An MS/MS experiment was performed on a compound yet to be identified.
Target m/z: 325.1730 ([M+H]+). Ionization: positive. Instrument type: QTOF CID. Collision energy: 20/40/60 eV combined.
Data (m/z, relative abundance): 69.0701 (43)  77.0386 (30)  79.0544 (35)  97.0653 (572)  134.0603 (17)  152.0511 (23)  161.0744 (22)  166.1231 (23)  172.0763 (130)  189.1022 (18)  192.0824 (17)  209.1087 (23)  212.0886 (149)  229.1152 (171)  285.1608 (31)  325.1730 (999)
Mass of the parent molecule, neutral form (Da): 324.1649. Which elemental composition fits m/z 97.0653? C6H9O+. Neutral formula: C17H22F2N2O2. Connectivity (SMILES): CC1(C)CC1C(=O)NC1CCN(c2ccccc2OC(F)F)C1.
